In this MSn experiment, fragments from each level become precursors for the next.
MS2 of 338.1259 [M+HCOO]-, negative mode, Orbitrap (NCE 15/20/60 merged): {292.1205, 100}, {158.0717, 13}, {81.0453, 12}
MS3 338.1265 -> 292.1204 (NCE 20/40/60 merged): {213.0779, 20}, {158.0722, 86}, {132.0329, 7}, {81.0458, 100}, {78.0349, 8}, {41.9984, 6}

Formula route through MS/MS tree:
C17H16N5O3- -(CH2O2)-> C16H14N5O-
Neutral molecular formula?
C16H15N5O
Structural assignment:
c1cncc(C(=O)NCc2ccc(-n3ccnc3C)nc2)c1
